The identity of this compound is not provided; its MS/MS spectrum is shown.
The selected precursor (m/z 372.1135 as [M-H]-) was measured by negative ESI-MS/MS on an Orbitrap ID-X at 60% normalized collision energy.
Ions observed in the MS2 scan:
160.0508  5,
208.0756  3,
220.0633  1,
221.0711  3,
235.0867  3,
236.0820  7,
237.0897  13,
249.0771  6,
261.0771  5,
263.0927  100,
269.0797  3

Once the [M-H]- adduct is accounted for, M = 372.1135 + 1.0073 = 373.1208 Da.
Of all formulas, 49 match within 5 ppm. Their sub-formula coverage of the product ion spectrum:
C17H19N5O3S -0.2 ppm, 100%
C20H15F4N3 +1.5 ppm, 98%
C18H12FN9 +2.2 ppm, 98%
C11H20N9O2PS +2.5 ppm, 100%
C12H19F4N5O2S +3.3 ppm, 99%
C17H19N5O3S and C11H20N9O2PS explain the fragments about equally well. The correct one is C17H19N5O3S (-0.2 ppm, RDBE 11).
Fragments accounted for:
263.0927 C15H11N4O-, loss of C2H7NO2S
249.0771 C14H9N4O-, loss of C3H9NO2S
Here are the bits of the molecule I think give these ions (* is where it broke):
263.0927 *N1CCc2c(nc3cc(-c4ccccc4)[nH]n3c2=O)C1
Answer: N~6~,N~6~-DIMETHYL-9-OXO-2-PHENYL-5,7,8,9-TETRAHYDROPYRAZOLO[1,5-A]PYRIDO[3,4-D]PYRIMIDINE-6(1H)-SULFONAMIDE; C17H19N5O3S; CN(C)S(=O)(=O)N1CCc2c(nc3cc(-c4ccccc4)[nH]n3c2=O)C1
